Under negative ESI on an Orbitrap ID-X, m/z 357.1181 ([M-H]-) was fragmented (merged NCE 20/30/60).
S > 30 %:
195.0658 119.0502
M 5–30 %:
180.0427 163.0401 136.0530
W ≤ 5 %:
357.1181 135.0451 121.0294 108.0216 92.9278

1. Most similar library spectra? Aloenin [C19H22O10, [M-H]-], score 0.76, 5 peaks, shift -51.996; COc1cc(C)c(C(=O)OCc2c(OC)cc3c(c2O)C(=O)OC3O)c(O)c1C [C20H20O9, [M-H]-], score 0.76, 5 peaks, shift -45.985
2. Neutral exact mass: 358.1264
3. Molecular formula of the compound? C16H22O9
4. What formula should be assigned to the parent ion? C16H21O9-
5. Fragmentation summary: 195.0658 C10H11O4-, 180.0427 C9H8O4-, 163.0401 C9H7O3-, 136.0530 C8H8O2-, 119.0502 C8H7O-
6. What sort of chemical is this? Organooxygen compounds / Carbohydrates and carbohydrate conjugates
7. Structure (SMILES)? COc1c(CCC(=O)O)cccc1OC1OC(CO)C(O)C(O)C1O
